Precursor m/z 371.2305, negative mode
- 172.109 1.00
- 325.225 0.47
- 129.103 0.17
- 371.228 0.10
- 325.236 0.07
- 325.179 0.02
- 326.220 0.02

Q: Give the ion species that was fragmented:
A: [M+HCOO]-
Q: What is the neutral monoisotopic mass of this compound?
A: 326.2318
Q: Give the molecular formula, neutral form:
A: C16H30N4O3
Q: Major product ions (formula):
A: 325.225 C16H29N4O3-; 172.109 C7H14N3O2-; 129.103 C6H13N2O-
Q: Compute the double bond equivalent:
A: 4
Q: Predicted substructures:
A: amide, urea
Q: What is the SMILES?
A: CC(C)NC(=O)CCNC(=O)NCCC(=O)N1CCCCCC1
Q: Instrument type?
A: Bruker timsTOF Pro 2
Q: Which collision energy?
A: 20 eV
Q: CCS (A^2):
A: 191.0
